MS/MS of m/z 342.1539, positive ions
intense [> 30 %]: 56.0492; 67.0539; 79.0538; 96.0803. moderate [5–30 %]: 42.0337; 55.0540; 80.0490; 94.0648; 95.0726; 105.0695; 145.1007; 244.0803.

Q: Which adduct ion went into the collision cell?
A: [M+H]+
Q: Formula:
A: C15H18F3N5O
Q: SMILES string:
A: c1(C)c(N2CCC3(CCO3)CC2)nn2c(C(F)(F)F)nnc2c1C
Q: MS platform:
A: Orbitrap ID-X
Q: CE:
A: NCE 60
